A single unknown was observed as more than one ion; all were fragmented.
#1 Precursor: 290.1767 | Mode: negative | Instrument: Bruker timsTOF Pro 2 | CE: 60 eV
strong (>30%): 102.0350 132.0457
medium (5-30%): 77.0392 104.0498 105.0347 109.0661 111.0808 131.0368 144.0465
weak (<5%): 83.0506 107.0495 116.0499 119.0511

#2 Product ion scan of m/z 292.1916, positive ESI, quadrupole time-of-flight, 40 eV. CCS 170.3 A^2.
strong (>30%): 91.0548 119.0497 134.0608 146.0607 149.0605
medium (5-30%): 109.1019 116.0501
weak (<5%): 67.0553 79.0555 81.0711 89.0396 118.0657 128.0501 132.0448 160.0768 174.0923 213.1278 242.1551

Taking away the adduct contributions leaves 291.1840 from 290.1767 as [M-H]-; 291.1843 from 292.1916 as [M+H]+.
{"formula": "C17H25NO3", "fragments": "from the [M+H]+ precursor, 149.0605 C9H9O2+, 146.0607 C9H8NO+, 134.0608 C8H8NO+, 119.0497 C8H7O+, 91.0548 C7H7+", "smiles": "COCc1ccccc1C(=O)NCC1(C)CCCCC1O"}
